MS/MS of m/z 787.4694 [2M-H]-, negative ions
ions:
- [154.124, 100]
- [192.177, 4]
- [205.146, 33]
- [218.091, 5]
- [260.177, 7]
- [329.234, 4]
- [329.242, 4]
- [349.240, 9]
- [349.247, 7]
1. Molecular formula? C20H31FN4O3
2. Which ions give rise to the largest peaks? 205.146 C11H17N4-, 154.124 C9H16NO-
3. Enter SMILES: CN(CC1CC(F)CN1Cc1nccn1C)C(=O)C1(C(=O)O)CCCCCC1
4. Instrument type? Bruker timsTOF Pro 2
5. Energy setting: 60 eV
6. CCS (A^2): 276.7
